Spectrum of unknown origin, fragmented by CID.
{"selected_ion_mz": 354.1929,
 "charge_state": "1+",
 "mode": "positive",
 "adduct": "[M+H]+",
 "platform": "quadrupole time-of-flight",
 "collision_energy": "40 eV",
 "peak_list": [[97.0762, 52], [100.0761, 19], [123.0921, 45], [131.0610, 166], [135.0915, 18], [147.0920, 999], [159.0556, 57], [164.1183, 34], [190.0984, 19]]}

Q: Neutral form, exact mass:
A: 353.1852
Q: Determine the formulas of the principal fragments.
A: 159.0556 C9H7N2O+; 147.0920 C9H11N2+; 131.0610 C8H7N2+; 123.0921 C7H11N2+; 97.0762 C5H9N2+
Q: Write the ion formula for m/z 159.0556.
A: C9H7N2O+
Q: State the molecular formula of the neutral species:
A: C19H23N5O2
Q: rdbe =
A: 11
Q: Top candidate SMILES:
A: COC1CC(c2nc(C)c(C)[nH]2)N(C(=O)Cc2c[nH]c3ncccc23)C1
